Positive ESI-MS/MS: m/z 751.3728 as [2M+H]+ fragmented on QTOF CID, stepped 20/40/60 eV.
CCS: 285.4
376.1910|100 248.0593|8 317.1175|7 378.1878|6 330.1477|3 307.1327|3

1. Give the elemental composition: C19H26ClN5O
2. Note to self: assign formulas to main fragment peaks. 330.1477 C17H21ClN5+; 248.0593 C12H11ClN3O+
3. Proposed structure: CCCN(C(=O)c1nc(C(C)C)n(-c2ccccc2Cl)n1)C1CCNC1
4. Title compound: 1-(2-chlorophenyl)-5-(propan-2-yl)-N-propyl-N-(pyrrolidin-3-yl)-1H-1,2,4-triazole-3-carboxamide
